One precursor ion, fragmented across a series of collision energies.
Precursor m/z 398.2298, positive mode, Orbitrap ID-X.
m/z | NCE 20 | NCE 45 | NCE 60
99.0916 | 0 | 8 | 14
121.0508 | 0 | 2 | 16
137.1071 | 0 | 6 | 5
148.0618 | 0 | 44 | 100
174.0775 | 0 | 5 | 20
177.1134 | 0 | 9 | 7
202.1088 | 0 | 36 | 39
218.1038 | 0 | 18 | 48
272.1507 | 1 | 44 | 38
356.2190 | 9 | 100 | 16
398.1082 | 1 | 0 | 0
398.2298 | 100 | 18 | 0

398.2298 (C20H28N7O2+) rules the low-energy spectrum, and 148.0618 (C6H6N5+) rules the high-energy one.
Which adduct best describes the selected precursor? [M+H]+. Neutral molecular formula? C20H27N7O2. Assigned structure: C1CN(c2ccc3nncn3n2)CCC1OCC#CCN1CCN(C(C)=O)CC1.
